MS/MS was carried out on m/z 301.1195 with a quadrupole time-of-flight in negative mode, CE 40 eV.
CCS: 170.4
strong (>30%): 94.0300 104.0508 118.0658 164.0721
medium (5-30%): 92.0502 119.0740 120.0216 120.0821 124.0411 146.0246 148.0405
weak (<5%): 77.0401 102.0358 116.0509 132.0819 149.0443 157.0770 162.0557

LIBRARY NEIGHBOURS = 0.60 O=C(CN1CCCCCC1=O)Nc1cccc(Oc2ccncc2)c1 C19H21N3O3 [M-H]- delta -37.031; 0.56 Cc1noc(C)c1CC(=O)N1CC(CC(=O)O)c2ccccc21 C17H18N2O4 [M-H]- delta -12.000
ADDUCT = [M-H]-
NEUTRAL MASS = 302.1267
FORMULA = C16H18N2O4
FRAGMENTS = 118.0658 C8H8N-; 104.0508 C7H6N-; 94.0300 C5H4NO-
RDBE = 9
GROUPS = carboxylic acid, aniline nitrogen, benzene ring
SMILES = CCN(Cc1noc2c1COCC2)c1cccc(C(=O)O)c1
